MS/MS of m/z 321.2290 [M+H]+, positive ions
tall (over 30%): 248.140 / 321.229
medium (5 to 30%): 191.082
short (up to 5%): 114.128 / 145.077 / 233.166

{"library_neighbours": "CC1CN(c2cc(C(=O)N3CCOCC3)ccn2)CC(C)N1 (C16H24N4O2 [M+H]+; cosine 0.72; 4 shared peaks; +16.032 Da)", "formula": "C17H28N4O2", "fragments": "248.140 C13H18N3O2+, 191.082 C10H11N2O2+", "rdbe": "6", "name": "N-[2-(diethylamino)propyl]-2-(morpholin-4-yl)pyridine-3-carboxamide", "smiles": "CCN(CC)C(C)CNC(=O)c1cccnc1N1CCOCC1", "instrument": "Bruker timsTOF Pro 2", "collision_energy": "20 eV", "ccs": "178.2"}
